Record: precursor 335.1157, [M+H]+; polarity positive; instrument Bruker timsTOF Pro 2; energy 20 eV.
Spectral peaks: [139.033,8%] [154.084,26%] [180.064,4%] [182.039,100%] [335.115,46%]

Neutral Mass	334.1075
Precursor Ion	C13H18F3N4OS+
Fragments	182.039 C7H8N3OS+; 180.064 C7H9F3NO+; 154.084 C6H11F3N+
Formula	C13H17F3N4OS
Rdbe	6
Groups	urea; piperidine; trifluoromethyl
Smiles	O=C(NCc1nnc(C2CC2)s1)N1CCC(C(F)(F)F)CC1
